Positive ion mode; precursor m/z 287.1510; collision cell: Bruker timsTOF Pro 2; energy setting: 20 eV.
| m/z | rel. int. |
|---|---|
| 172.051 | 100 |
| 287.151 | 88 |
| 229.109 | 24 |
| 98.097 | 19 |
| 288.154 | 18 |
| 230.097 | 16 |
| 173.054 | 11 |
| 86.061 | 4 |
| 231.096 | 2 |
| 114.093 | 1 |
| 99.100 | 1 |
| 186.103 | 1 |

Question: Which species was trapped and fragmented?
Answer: [M+H]+
Question: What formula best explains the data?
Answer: C15H18N4O2
Question: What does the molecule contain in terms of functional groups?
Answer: amide; benzene ring; morpholine
Question: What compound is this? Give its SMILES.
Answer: n1c(C(=O)N2CC(C)OCC2C)cnn1-c1ccccc1
